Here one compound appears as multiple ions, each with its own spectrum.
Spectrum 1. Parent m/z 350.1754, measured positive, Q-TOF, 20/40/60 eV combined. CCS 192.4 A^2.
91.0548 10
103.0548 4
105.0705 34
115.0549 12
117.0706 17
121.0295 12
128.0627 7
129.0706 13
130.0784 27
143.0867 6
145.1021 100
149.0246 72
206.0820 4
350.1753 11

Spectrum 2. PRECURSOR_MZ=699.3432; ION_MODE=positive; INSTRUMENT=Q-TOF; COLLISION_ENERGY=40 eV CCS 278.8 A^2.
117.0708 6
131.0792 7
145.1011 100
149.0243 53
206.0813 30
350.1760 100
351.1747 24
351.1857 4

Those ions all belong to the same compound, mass 349.1681 from 350.1754 as [M+H]+; 349.1680 from 699.3432 as [2M+H]+.
- Write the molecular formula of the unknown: C22H23NO3
- What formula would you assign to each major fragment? from the [2M+H]+ precursor, 350.1760 C22H24NO3+, 206.0813 C11H12NO3+, 149.0243 C8H5O3+, 145.1011 C11H13+, 117.0708 C9H9+
- Give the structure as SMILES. Cc1ccccc1C1CC(N(C(=O)c2ccc(C(=O)O)cc2)C2CC2)C1
